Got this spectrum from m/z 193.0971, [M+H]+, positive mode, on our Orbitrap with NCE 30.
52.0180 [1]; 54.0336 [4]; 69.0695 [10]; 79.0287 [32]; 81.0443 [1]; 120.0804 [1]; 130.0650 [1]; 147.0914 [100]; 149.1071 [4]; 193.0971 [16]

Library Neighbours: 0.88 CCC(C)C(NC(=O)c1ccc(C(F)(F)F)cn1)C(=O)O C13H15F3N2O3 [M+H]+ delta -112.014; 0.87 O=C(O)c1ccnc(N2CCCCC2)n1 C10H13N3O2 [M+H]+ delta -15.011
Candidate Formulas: C10H12N2O2 (-0.3 ppm), C5H13ClN6 (+4.2 ppm)
Formula: C10H12N2O2
Precursor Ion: C10H13N2O2+
Fragments: 149.1071 C9H13N2+, 147.0914 C9H11N2+, 79.0287 C4H3N2+, 69.0695 C5H9+
Groups: carboxylic acid, pyrimidine
Smiles: O=C(O)c1ccnc(C2CCCC2)n1
